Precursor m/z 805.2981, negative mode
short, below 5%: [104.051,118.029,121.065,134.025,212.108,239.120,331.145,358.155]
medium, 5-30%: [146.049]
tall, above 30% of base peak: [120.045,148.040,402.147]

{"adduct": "[2M-H]-", "neutral_mass": "403.1532", "formula": "C23H21N3O4", "precursor_ion": "C46H41N6O8-", "smiles": "Cc1ccc(C)c(Oc2ccc(CNC(=O)Cn3c(=O)oc4ccccc43)cn2)c1", "instrument": "Bruker timsTOF Pro 2", "collision_energy": "60 eV", "ccs": "275.5"}
